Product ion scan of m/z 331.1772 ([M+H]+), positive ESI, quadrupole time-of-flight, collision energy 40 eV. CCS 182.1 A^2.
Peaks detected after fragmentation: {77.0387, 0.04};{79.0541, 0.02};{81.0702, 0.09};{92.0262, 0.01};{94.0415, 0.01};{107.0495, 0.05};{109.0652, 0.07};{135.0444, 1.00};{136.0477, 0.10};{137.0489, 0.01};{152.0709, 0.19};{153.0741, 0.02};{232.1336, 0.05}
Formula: C17H22N4O3
Smiles: COc1ccc(C(=O)NC2CCCCC2n2cc(CO)nn2)cc1
